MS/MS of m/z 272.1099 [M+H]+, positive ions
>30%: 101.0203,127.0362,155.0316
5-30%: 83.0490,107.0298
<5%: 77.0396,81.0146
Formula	C13H15F2NO3
Fragments	155.0316 C8H5F2O+; 127.0362 C7H5F2+; 83.0490 C5H7O+
Smiles	Cc1cc(C(=O)NCC2(O)CCOC2)c(F)cc1F
Instrument	Bruker timsTOF Pro 2
Collision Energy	60 eV
Ccs	156.3
